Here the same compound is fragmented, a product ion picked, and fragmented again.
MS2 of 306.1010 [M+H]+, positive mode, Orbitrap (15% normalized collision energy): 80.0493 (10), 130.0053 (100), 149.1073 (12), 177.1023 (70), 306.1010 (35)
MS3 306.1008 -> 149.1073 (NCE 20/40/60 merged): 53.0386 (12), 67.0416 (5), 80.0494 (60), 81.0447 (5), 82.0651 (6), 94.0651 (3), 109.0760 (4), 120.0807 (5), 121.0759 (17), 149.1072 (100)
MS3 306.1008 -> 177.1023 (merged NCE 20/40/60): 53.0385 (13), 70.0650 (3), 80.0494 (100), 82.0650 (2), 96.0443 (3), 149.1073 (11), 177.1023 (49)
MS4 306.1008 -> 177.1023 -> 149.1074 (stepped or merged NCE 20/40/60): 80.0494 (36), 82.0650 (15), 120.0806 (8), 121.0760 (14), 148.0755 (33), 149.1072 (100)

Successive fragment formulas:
C15H17ClN3O2+ -(C6H4ClNO2)-> C9H13N2+
C15H17ClN3O2+ -(C5H4ClNO)-> C10H13N2O+ -(CO)-> C9H13N2+
formula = C15H16ClN3O2
smiles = O=C(Cn1cccc1)N1CCC(Oc2ccncc2Cl)C1
